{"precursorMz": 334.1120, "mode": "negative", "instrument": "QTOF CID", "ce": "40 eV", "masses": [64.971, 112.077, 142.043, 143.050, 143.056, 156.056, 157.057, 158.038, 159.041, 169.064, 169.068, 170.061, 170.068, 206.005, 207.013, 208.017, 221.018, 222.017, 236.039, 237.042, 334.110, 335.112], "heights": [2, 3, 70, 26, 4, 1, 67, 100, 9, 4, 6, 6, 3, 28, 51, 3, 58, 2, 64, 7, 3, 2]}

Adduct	[M-H]-
Fragments	236.039 C11H10NO3S-; 207.013 C10H7O3S-; 142.043 C10H6O-; 112.077 C6H10NO-
Formula	C17H21NO4S
Groups	alcohol; methoxy; sulfonamide; benzene ring
Smiles	COc1ccc(S(=O)(=O)NC2CCCCC2O)c2ccccc12
